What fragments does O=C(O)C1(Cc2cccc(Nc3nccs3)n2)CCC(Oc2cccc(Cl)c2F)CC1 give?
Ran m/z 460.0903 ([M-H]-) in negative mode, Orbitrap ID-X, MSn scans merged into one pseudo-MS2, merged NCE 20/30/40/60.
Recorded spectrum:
Peak m/z, abundance, assignment
144.9861, 999, C6H3ClFO-
314.0957, 176, C18H17ClNO2-
270.1062, 96, 
256.1084, 70, 
212.1189, 56, 
131.0489, 28, 
132.0566, 20, 
